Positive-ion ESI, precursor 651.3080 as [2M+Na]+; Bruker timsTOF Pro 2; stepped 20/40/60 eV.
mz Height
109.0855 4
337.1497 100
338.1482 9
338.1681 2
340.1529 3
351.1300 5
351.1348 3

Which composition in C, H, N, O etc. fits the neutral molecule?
C16H21F3N2O
Formula, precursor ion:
C32H42F6N4NaO2+
Write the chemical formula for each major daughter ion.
337.1497 C16H21F3N2NaO+; 109.0855 C5H12NNa+
Any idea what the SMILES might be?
Cc1cc(C)cc(NC(=O)CN2CCCC(C(F)(F)F)C2)c1
